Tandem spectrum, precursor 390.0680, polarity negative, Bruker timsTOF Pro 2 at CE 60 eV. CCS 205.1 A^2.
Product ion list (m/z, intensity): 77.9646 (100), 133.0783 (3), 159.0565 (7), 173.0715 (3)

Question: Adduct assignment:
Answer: [M-H]-
Question: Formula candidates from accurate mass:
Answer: C12H19F2NO9S (+1.1 ppm), C18H18ClN3O3S (-1.2 ppm), C9H20ClFN7O3PS (-1.5 ppm), C11H12ClF2N9O3 (+8.5 ppm), C20H16ClF2NO3 (-8.7 ppm); 173 CHNOPSFCl formulas within 10 ppm
Question: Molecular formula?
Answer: C18H18ClN3O3S
Question: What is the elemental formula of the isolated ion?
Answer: C18H17ClN3O3S-
Question: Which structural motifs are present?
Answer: amide, aniline nitrogen, sulfonamide, benzene ring, aryl chloride
Question: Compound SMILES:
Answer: NS(=O)(=O)N1CCc2ccc(NC(=O)C3CC3c3cccc(Cl)c3)cc21
